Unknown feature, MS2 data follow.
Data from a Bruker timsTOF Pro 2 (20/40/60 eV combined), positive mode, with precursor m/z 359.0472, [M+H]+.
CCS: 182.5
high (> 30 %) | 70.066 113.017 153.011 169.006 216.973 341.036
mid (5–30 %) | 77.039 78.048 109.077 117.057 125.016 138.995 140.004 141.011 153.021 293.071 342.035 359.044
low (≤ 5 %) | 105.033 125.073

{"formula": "C14H15ClN2O5S", "smiles": "Cc1c(C(=O)O)cc(Cl)cc1S(=O)(=O)N1CC(=O)N(C2CC2)C1"}
